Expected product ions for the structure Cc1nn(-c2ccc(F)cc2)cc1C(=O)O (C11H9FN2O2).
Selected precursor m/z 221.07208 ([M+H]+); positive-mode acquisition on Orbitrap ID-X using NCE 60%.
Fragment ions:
abundant (>30%) at m/z 42.03370, 109.04452, 135.04761.
less abundant (5-30%) at m/z 104.04918, 113.03941, 123.03498, 129.04444, 134.03978.
